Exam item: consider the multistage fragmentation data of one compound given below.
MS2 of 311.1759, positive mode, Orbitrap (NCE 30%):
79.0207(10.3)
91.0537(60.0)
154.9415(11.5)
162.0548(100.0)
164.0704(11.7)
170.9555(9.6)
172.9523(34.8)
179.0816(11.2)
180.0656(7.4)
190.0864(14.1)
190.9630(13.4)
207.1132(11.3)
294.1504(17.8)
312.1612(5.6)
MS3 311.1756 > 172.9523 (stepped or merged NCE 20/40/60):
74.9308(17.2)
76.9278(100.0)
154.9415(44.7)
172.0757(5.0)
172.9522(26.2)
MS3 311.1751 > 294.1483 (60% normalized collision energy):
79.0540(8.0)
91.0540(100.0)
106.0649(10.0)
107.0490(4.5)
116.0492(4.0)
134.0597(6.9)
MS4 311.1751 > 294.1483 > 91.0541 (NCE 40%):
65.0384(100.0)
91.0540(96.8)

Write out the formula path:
C19H23N2O2+ -(H3N)-> C19H20NO2+ -(C12H13NO2)-> C7H7+
What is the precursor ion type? [M+H-H2O]+
Which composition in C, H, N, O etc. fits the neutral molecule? C19H24N2O3
Which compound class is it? Benzenoids > Benzene and substituted derivatives > Benzoic acids and derivatives
Predicted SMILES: CC(CCc1ccccc1)NCC(O)c1ccc(O)c(C(N)=O)c1
Identify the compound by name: labetalol
